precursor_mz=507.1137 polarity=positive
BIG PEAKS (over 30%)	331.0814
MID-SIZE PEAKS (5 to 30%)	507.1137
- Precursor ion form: [M+H]+
- Monoisotopic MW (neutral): 506.1060
- Formulas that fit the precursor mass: C23H22O13 (+0.8 ppm), C26H20F5O3P (-1.2 ppm), C21H23F4N2O4PS (+2.4 ppm), C14H28Cl2N8O4S2 (+2.4 ppm); 278 CHNOPSFCl formulas within 5 ppm
- What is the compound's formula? C23H22O13
- Assign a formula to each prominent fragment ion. 331.0814 C17H15O7+
- Molecular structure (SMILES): COc1cc(-c2oc3cc(OC4OC(C(=O)O)C(O)C(O)C4O)cc(O)c3c(=O)c2OC)ccc1O
- Instrument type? Orbitrap ID-X
- Energy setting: NCE 20
